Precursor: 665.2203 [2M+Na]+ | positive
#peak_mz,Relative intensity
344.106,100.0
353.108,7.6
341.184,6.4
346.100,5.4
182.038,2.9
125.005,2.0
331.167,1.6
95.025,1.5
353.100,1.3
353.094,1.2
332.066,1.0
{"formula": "C15H19N3O3S", "smiles": "Cc1ccc(C(=O)N2CCOCC2c2nnc(C(C)C)o2)s1", "instrument": "Bruker timsTOF Pro 2", "collision_energy": "60 eV", "ccs": "253.5"}
